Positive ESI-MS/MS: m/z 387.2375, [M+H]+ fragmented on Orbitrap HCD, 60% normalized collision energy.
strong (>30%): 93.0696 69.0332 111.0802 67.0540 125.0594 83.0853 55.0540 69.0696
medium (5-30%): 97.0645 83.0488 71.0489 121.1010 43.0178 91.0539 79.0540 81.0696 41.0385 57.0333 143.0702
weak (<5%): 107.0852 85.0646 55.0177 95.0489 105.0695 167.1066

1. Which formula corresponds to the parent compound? C20H34O7
2. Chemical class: Dicarboxylic acids and derivatives
3. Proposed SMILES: CC(O)CC1CCC(C(C)C(=O)OC(C)CC2CCC(C(C)C(=O)O)O2)O1
4. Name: 2-[5-[2-[2-[5-(2-hydroxypropyl)oxolan-2-yl]propanoyloxy]propyl]oxolan-2-yl]propanoic acid
